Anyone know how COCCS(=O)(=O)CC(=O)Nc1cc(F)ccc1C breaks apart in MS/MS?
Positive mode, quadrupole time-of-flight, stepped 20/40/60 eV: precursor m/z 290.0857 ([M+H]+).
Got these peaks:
S [> 30 %]	123.0116 [C3H7O3S+],126.0725 [C7H9FN+],258.0594 [C11H13FNO3S+]
M [5–30 %]	109.0463 [C7H6F+],111.0490,124.0568 [C7H7FN+],138.0721 [C8H9FN+],148.0568 [C9H7FN+],165.0229 [C5H9O4S+],166.0675,290.0852 [C12H17FNO4S+]
W [≤ 5 %]	152.0512 [C8H7FNO+]
Ion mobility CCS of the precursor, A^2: 161.9
